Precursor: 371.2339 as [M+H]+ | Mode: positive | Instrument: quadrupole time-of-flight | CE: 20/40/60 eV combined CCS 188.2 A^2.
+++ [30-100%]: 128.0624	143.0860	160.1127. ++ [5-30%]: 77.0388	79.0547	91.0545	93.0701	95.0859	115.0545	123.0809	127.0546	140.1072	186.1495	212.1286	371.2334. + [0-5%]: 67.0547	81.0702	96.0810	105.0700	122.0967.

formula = C22H30N2O3
fragments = 212.1286 C11H18NO3+, 186.1495 C10H20NO2+, 160.1127 C11H14N+, 143.0860 C11H11+, 128.0624 C10H8+, 127.0546 C10H7+, 123.0809 C8H11O+, 93.0701 C7H9+
smiles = CCOC1CC(NC(=O)NC2C3CCc4ccccc4C32)C12CCOCC2
